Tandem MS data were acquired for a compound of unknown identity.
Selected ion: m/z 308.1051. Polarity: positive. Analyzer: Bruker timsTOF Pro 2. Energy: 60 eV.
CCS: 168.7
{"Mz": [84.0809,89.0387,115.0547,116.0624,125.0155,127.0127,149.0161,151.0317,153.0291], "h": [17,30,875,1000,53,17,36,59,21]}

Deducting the [M+H]+ adduct from the precursor gives 308.1051 - 1.0073 = 307.0978 Da.
Mass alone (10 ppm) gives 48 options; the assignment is C16H18ClNO3, error +1.0 ppm, RDBE 8.
Consistent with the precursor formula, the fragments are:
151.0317 C9H8Cl+, loss of C7H11NO3
149.0161 C9H6Cl+, loss of C7H13NO3
125.0155 C7H6Cl+, loss of C9H13NO3; chlorobenzyl
116.0624 C9H8+, loss of C7H11ClNO3
115.0547 C9H7+, loss of C7H12ClNO3
Which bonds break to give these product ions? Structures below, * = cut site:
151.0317 *C1(c2ccc(Cl)cc2)CC1
149.0161 *C1(c2ccc(Cl)cc2)CC1
116.0624 *c1ccc(C2(*)CC2)cc1
115.0547 *c1ccc(C2(*)CC2)cc1
Annotated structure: 1-[1-(4-chlorophenyl)cyclopropanecarbonyl]piperidine-3-carboxylic acid (C16H18ClNO3), O=C(O)C1CCCN(C(=O)C2(c3ccc(Cl)cc3)CC2)C1
